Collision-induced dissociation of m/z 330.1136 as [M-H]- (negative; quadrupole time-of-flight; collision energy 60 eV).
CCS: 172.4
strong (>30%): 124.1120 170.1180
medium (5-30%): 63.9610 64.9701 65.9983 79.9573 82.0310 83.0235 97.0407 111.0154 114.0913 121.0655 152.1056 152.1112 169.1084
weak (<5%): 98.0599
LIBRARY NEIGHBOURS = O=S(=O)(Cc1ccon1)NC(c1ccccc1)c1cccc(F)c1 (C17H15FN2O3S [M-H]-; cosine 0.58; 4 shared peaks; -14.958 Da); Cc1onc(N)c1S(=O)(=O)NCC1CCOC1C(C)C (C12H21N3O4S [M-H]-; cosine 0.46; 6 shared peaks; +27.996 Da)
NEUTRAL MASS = 331.1202
FORMULA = C13H21N3O5S
GROUPS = carboxylic acid, sulfonamide, piperidine
SMILES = C1CCN(S(=O)(=O)c2c(N)noc2C)C(CCCC(=O)O)C1
